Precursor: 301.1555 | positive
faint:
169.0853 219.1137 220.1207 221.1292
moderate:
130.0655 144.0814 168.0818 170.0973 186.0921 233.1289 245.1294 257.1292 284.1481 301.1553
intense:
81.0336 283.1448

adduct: [M+H]+
neutral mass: 300.1474
candidate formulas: C17H20N2O3 (+2.8 ppm), C16H25ClO3 (-3.3 ppm), C15H22F2N2S (+3.5 ppm), C17H20F4 (-6.3 ppm); 31 CHNOPSFCl formulas within 10 ppm
formula: C17H20N2O3
precursor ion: C17H21N2O3+
fragments: 283.1448 C17H19N2O2+, 168.0818 C12H10N+, 81.0336 C5H5O+
smiles: C1CN(C(=O)CN(Cc2ccco2)c2ccccc2)CCO1
name: 2-{[(furan-2-yl)methyl](phenyl)amino}-1-(morpholin-4-yl)ethan-1-one
instrument: Bruker timsTOF Pro 2
collision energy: 20 eV
ccs: 168.8
